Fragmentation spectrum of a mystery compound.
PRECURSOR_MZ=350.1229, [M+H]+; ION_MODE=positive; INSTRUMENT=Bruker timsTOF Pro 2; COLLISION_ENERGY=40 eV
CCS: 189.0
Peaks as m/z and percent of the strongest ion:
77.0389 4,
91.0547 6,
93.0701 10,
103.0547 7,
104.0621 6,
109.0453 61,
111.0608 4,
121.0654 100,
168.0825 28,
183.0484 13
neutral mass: 349.1148
precursor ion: C18H21FNO3S+
fragments: 168.0825 C9H11FNO+; 109.0453 C7H6F+; 104.0621 C8H8+; 103.0547 C8H7+; 93.0701 C7H9+
diagnostic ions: 109.0453 = fluorobenzyl; 91.0547 = benzyl/tropylium; 77.0389 = phenyl
formula: C18H20FNO3S
rdbe: 9
groups: amide, sulfone, benzene ring, aryl fluoride
smiles: CC(c1ccc(S(C)(=O)=O)cc1)N(C)C(=O)Cc1cccc(F)c1
